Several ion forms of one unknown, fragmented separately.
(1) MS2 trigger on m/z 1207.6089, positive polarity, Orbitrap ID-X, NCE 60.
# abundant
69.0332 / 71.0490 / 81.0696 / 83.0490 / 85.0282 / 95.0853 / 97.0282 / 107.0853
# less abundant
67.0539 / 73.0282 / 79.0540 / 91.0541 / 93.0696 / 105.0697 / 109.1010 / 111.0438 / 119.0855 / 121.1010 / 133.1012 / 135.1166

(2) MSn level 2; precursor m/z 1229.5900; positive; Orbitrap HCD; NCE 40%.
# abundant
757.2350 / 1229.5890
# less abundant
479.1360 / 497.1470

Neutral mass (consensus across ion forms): 1206.6016 from 1207.6089 as [M+H]+; 1206.6008 from 1229.5900 as [M+Na]+
Assigned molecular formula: C58H94O26. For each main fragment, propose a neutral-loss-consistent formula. from the [M+Na]+ precursor, 497.1470 C17H30NaO15+; 479.1360 C17H28NaO14+. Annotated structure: C1(COC2OC(CO)C(O)C(O)C2O)OC(OC2C(O)COC(OC3CCC4(C)C(CCC5(C)C4CCC4C6C(C)(O)CC(C=C(C)C)OC67CC45CO7)C3(C)C)C2OC2OC(C)C(O)C(O)C2O)C(OC2OCC(O)C(O)C2O)C(O)C1O. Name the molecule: Jujuboside A.
